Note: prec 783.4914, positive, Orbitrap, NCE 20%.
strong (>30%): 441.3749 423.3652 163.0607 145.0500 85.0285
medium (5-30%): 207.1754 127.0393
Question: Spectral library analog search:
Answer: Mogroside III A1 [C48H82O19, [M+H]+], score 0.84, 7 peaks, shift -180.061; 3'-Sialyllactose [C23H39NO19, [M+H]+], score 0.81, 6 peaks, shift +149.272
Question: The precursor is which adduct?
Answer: [M+H-H2O]+
Question: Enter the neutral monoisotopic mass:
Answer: 800.4922
Question: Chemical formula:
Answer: C42H72O14
Question: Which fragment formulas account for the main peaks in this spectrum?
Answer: 441.3749 C30H49O2+; 423.3652 C30H47O+; 163.0607 C6H11O5+; 145.0500 C6H9O4+; 85.0285 C4H5O2+
Question: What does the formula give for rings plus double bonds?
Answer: 7
Question: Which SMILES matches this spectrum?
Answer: CC(CCC(OC1OC(CO)C(O)C(O)C1OC1OC(CO)C(O)C(O)C1O)C(C)(C)O)C1CCC2(C)C3CC=C4C(CCC(O)C4(C)C)C3(C)C(O)CC12C
Question: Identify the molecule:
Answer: Mogroside II-A
